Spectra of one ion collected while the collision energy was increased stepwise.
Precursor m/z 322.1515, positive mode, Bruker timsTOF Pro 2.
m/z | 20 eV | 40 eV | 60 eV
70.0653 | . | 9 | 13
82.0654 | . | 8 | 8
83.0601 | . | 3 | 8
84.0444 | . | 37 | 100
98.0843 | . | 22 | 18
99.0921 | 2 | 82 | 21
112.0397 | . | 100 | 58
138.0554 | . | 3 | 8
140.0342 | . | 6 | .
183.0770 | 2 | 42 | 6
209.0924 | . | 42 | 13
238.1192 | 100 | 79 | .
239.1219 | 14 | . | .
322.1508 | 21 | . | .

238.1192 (C11H16N3O3+) rules the low-energy spectrum, and 84.0444 (C4H6NO+) rules the high-energy one.
{"adduct": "[M+H]+", "fragments": "238.1192 C11H16N3O3+, 209.0924 C10H13N2O3+, 183.0770 C8H11N2O3+, 112.0397 C5H6NO2+, 99.0921 C5H11N2+, 98.0843 C5H10N2+, 84.0444 C4H6NO+, 70.0653 C4H8N+", "formula": "C14H19N5O4", "smiles": "Cc1nc(CN2CCN(C(=O)CN3C(=O)CCC3=O)CC2)no1", "name": "1-(2-{4-[(5-methyl-1,2,4-oxadiazol-3-yl)methyl]piperazin-1-yl}-2-oxoethyl)pyrrolidine-2,5-dione"}
